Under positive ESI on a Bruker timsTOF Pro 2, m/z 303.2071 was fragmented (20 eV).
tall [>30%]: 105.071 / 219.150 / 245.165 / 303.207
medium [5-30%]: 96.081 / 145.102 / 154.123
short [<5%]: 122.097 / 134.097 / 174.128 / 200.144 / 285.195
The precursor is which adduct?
[M+H]+
Molecule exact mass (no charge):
302.1994
State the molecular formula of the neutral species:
C18H26N2O2
Annotate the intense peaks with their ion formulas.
245.165 C15H21N2O+, 219.150 C13H19N2O+, 105.071 C8H9+
Unsaturation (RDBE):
7
Enter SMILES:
Cc1cccc(CNC(=O)CN(C2CC2)C2(CO)CCC2)c1
